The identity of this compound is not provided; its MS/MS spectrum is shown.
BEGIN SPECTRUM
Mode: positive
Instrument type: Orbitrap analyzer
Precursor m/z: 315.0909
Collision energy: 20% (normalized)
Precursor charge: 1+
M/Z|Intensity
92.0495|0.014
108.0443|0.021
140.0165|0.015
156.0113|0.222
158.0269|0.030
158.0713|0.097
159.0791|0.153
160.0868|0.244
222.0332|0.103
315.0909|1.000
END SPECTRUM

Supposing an [M+H]+ ion, M works out to 315.0909 - 1.0073 = 314.0836 Da.
Of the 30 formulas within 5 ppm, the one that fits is C15H14N4O2S (-0.4 ppm, RDBE 11).
The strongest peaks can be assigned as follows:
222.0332 C9H8N3O2S+, loss of C6H7N
160.0868 C9H10N3+, loss of C6H5NO2S
159.0791 C9H9N3+, loss of C6H6NO2S
158.0713 C9H8N3+, loss of C6H7NO2S
156.0113 C6H6NO2S+, loss of C9H9N3
Candidate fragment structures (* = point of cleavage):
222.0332 *S(=O)(=O)Nc1ccnn1-c1ccccc1
160.0868 *Nc1ccnn1-c1ccccc1
159.0791 *Nc1ccnn1-c1ccccc1
158.0713 *Nc1ccnn1-c1ccccc1
The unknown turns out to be sulfaphenazole; its formula is C15H14N4O2S and its SMILES is Nc1ccc(S(=O)(=O)Nc2ccnn2-c2ccccc2)cc1.
Molecule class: Pyrazoles
